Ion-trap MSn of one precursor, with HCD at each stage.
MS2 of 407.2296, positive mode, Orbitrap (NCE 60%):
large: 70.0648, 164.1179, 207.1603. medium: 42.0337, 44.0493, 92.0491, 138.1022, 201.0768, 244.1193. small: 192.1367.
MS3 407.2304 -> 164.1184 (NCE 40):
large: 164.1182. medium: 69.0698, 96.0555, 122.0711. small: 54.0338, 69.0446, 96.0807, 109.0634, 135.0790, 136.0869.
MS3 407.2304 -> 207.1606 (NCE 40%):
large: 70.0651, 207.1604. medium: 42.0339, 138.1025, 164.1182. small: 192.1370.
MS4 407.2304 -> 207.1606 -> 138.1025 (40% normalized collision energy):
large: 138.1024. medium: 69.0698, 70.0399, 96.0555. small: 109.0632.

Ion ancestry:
C21H27N8O+ -(C12H13N5O)-> C9H14N3+
C21H27N8O+ -(C10H8N4O)-> C11H19N4+ -(C4H7N)-> C7H12N3+
Which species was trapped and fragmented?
[M+H]+
Formula:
C21H26N8O
Tentative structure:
CC1c2nnc(C3CCCC3)n2CCN1C(=O)Nc1ccn(Cc2ccncc2)n1
